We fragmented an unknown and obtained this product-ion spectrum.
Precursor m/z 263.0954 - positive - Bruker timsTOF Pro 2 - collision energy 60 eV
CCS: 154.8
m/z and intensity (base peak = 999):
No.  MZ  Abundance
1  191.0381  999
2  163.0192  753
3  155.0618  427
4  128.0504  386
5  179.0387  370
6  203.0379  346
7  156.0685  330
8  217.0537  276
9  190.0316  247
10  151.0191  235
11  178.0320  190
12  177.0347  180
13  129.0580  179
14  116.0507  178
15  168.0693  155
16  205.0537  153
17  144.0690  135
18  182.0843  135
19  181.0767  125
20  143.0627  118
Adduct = [M+H]+
Formula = C14H15ClN2O
Smiles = c12nccc(N3CCCC(O)C3)c1cccc2Cl
